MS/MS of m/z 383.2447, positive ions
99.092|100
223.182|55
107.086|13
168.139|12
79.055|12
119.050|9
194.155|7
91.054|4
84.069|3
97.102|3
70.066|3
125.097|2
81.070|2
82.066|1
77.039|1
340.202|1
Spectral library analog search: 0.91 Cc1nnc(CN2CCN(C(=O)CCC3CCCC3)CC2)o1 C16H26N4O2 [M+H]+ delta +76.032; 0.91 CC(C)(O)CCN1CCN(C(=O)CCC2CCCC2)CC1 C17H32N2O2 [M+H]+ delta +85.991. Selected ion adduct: [M+H]+. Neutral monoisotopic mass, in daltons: 382.2369. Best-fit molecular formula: C22H30N4O2. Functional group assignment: amide, tertiary amine, benzene ring, piperazine. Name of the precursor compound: 3-cyclopentyl-1-(4-{[5-(2-methylphenyl)-1,2,4-oxadiazol-3-yl]methyl}piperazin-1-yl)propan-1-one. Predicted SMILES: Cc1ccccc1-c1nc(CN2CCN(C(=O)CCC3CCCC3)CC2)no1. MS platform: Bruker timsTOF Pro 2. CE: 40 eV. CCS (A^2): 209.7.
